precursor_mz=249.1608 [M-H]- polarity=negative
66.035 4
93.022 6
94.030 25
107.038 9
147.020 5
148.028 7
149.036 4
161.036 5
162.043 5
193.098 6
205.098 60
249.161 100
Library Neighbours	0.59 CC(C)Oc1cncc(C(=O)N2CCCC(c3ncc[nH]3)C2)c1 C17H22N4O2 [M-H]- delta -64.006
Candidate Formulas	C14H22N2O2 (-0.2 ppm), C7H22N8S (-2.9 ppm), C9H23ClN6 (+3.2 ppm), C11H23FN2O3 (-4.8 ppm)
Formula	C14H22N2O2
Rdbe	5
Groups	amide; pyridine
Smiles	CC(C)CN(CC(C)C)C(=O)c1cncc(O)c1
Instrument	Orbitrap ID-X, MSn scans merged into one pseudo-MS2
Collision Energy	NCE 20/40/45/60 merged
